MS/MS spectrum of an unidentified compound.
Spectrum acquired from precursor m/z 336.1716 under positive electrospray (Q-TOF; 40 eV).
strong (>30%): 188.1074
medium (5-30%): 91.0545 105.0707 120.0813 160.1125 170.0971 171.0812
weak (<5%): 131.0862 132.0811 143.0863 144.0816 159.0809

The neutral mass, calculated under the [M+H]+ assumption, is 336.1716 - 1.0073 = 335.1643 Da.
Formula: C20H21N3O2, +2.8 ppm, RDBE 12 (one of 36 candidates at 10 ppm).
Explaining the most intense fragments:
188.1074 C12H14NO+, loss of C8H8N2O
171.0812 C12H11O+, loss of C8H11N3O
170.0971 C12H12N+, loss of C8H10N2O2
160.1125 C11H14N+, loss of C9H8N2O2
159.0809 C11H11O+, loss of C9H11N3O
131.0862 C10H11+, loss of C10H11N3O2
120.0813 C8H10N+, loss of C12H12N2O2
105.0707 C8H9+, loss of C12H13N3O2
91.0545 C7H7+, loss of C13H15N3O2; benzyl/tropylium
Cleavage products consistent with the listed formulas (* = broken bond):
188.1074 *C(CN1CCCC1=O)c1ccccc1
105.0707 *CC(*)c1ccccc1
91.0545 *C(*)c1ccccc1
Confirmed: O=C1CCCN1CC(NCc1nc2ccccc2o1)c1ccccc1 (C20H21N3O2).
